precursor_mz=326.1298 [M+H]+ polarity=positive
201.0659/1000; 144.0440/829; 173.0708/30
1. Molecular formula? C18H16FN3O2
2. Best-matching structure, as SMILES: Cc1ccc(NC(=O)CNC(=O)c2c[nH]c3ccccc23)cc1F
3. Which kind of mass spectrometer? Orbitrap ID-X
4. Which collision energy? NCE 15%
